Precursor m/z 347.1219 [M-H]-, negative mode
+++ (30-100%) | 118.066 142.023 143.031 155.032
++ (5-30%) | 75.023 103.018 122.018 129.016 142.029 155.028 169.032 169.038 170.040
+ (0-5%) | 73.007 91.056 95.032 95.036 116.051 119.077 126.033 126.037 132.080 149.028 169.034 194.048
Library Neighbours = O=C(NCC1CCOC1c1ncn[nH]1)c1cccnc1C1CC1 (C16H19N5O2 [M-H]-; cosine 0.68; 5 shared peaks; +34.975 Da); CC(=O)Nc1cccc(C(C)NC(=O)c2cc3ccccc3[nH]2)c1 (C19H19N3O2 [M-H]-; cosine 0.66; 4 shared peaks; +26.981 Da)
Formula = C18H18F2N2O3
Groups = alcohol; urea; benzene ring; aryl fluoride
Name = 3-(4,6-difluoro-2,3-dihydro-1-benzofuran-3-yl)-1-[(2S)-1-hydroxy-3-phenylpropan-2-yl]urea
Smiles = Fc1cc(F)c2c(c1)OCC2NC(=O)NC(CO)Cc1ccccc1
Instrument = Bruker timsTOF Pro 2
Collision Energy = 60 eV
Ccs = 177.1
